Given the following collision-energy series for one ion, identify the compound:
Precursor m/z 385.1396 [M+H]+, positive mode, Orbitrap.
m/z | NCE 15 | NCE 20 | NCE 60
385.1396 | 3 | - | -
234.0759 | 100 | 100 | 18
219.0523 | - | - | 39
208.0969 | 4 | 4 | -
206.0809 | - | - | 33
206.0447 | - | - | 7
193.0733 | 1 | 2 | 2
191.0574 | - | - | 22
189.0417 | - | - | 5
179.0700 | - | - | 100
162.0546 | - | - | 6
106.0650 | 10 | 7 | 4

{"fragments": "234.0759 C12H12NO4+, 219.0523 C11H9NO4+, 206.0809 C11H12NO3+, 191.0574 C10H9NO3+, 106.0650 C7H8N+", "formula": "C20H20N2O6", "smiles": "COc1cc2cc(C(=O)NC(C(=O)O)c3ccccc3)[nH]c2c(OC)c1OC"}
